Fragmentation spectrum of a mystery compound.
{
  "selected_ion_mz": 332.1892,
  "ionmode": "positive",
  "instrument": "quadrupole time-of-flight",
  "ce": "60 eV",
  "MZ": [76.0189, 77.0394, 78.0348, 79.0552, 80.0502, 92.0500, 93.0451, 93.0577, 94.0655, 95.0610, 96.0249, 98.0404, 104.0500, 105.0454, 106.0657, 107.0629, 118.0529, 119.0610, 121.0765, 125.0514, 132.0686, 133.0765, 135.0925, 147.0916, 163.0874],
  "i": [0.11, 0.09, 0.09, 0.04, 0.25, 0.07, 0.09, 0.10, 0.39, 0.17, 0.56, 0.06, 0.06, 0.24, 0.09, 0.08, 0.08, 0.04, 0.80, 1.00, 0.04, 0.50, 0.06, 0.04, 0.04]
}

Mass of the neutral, [M+H]+ basis: 332.1892 - 1.0073 = 331.1819 Da
We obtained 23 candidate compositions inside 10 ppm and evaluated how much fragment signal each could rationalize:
C14H23F2N5O2 -0.2 ppm, 100%
C15H27FN3O2P -1.7 ppm, 100%
C17H22FN5O +3.3 ppm, 100%
On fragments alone C17H22FN5O and C14H23F2N5O2 are a draw. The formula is C17H22FN5O (+3.3 ppm, RDBE 9).
How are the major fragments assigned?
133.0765 C8H9N2+, loss of C9H14FN3O
125.0514 C6H6FN2+, loss of C11H17N3O
121.0765 C7H9N2+, loss of C10H14FN3O
96.0249 C5H3FN+, loss of C12H20N4O
94.0655 C6H8N+, loss of C11H15FN4O
All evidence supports C17H22FN5O with the connectivity CCN1C(=O)CCC(CNc2ncccc2F)C1c1cnn(C)c1.
